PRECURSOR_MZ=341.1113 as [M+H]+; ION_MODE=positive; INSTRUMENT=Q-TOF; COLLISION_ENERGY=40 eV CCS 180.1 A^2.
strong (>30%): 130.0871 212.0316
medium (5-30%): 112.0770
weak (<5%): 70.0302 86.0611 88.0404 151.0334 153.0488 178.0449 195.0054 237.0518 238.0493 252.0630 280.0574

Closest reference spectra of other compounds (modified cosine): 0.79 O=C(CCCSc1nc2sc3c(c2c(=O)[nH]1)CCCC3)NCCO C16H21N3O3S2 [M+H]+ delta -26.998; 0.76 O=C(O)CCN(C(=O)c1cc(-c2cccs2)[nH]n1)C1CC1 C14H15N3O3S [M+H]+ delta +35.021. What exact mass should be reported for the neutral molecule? 340.1028. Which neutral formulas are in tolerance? C9H15F3N8OS (-0.4 ppm), C14H20N4O2S2 (+3.7 ppm), C18H16N2O5 (-5.6 ppm), C11H18F2N4O4S (+6.9 ppm), C9H18F2N8S2 (-7.0 ppm); 87 CHNOPSFCl formulas within 10 ppm. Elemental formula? C14H20N4O2S2. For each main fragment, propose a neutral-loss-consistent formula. 212.0316 C8H10N3S2+; 195.0054 C8H7N2S2+; 178.0449 C8H8N3S+; 130.0871 C6H12NO2+; 112.0770 C6H10NO+; 88.0404 C3H6NO2+. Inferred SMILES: Cc1sc2nc(SCCCC(=O)NCCO)nc(N)c2c1C.
